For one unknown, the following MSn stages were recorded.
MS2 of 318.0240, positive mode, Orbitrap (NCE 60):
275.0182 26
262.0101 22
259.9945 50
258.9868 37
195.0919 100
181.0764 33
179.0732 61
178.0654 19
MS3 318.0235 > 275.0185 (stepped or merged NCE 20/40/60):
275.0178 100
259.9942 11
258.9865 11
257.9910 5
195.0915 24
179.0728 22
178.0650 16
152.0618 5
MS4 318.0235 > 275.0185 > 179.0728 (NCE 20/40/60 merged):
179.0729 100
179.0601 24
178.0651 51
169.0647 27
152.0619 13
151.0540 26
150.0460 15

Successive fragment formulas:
C14H13BrN3O+ -(CHNO)-> C13H12BrN2+ -(BrH3N)-> C13H9N+
{"adduct": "[M+H]+", "formula": "C14H12BrN3O", "smiles": "Nc1ncc(Br)cc1-c1ccc2c(c1)CCNC2=O"}
